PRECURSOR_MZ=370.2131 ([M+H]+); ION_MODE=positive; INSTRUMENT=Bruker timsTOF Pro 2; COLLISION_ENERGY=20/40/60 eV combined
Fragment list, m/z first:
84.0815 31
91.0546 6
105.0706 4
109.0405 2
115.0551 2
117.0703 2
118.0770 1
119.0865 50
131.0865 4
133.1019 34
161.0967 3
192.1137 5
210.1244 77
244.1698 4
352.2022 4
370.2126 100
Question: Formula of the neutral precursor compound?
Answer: C21H27N3O3
Question: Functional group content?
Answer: carboxylic acid, amide, benzene ring, piperidine, pyrazole
Question: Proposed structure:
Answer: C1CC(n2ncc(C(=O)O)c2C)CCN1C(=O)CCc1cc(C)cc(C)c1
